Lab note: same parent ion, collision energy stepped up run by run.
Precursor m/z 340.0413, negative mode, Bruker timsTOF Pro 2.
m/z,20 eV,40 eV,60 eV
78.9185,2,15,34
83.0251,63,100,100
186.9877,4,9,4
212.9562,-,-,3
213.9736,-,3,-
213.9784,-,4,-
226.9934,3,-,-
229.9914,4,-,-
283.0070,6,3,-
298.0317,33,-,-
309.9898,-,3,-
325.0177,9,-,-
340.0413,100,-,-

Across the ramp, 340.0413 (C12H15BrN5O2-) is the base peak at the low end and 83.0251 (C3H3N2O-) at the high end.
Q: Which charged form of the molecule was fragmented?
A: [M-H]-
Q: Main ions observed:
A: 298.0317 C10H13BrN5O-; 83.0251 C3H3N2O-; 78.9185 Br-
Q: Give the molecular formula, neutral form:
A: C12H16BrN5O2
Q: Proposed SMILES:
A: Cc1nc(CN(C)C(=O)c2[nH]nc(C(C)C)c2Br)no1
